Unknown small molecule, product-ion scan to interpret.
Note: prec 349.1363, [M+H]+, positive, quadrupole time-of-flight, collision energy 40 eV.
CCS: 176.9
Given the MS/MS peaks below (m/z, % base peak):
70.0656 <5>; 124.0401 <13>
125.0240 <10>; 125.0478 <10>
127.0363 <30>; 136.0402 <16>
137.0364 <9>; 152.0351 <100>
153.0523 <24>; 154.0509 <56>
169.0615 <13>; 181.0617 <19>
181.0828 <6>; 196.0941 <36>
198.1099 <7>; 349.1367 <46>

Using [M+H]+, the arithmetic 349.1363 - 1.0073 gives 348.1290 Da for M.
Elemental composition C18H18F2N2O3 (+1.4 ppm, RDBE 10), picked from 84 formulas within 10 ppm.
Peak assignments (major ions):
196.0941 C11H12F2N+, loss of C7H7NO3
181.0617 C8H9N2O3+, loss of C10H10F2
169.0615 C7H9N2O3+, loss of C11H10F2
154.0509 C7H8NO3+, loss of C11H11F2N
153.0523 C9H7F2+, loss of C9H12N2O3
152.0351 C7H6NO3+, loss of C11H13F2N
127.0363 C7H5F2+, loss of C11H14N2O3
What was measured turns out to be Fc1ccc(F)cc1CC1CCCN1C(=O)c1c[nH]c(=O)cc1OC, i.e. C18H18F2N2O3.
